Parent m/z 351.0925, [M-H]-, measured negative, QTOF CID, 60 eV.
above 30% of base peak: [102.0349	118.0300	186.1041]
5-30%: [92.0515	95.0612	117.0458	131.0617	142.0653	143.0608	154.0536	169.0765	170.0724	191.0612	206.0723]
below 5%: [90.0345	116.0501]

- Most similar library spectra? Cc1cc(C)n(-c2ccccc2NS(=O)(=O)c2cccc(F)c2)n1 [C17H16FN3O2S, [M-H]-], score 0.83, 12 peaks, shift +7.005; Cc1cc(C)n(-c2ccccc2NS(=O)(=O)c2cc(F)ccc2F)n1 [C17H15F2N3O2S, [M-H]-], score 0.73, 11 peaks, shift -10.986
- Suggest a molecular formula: C18H16N4O2S
- Write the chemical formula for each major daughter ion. 186.1041 C11H12N3-, 102.0349 C7H4N-, 95.0612 C5H7N2-
- Structure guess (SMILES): Cc1cc(C)n(-c2ccccc2NS(=O)(=O)c2cccc(C#N)c2)n1
